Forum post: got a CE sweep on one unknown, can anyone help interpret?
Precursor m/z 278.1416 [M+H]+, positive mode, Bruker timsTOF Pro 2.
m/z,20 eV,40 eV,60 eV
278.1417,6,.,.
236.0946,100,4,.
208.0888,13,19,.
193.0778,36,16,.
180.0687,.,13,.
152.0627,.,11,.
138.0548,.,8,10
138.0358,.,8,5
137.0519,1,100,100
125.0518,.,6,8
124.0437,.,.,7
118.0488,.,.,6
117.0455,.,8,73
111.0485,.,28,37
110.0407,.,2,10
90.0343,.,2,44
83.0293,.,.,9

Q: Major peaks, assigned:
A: 236.0946 C10H11FN5O+, 180.0687 C7H7FN5+, 111.0485 C6H6FN+, 90.0343 C6H4N+
Q: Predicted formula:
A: C13H16FN5O
Q: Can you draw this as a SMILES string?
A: CCC(=O)Nc1ccc(-c2nnnn2C(C)C)c(F)c1
